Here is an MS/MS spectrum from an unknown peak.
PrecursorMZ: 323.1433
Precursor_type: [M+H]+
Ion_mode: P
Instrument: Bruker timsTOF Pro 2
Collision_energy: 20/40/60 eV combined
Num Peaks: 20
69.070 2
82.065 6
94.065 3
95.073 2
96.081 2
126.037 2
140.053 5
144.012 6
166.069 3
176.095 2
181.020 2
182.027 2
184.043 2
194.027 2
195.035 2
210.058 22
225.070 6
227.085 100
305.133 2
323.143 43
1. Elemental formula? C16H22N2O3S
2. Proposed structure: Cc1nc(C2CCN(C(=O)CC3CCC3)CC2)sc1C(=O)O
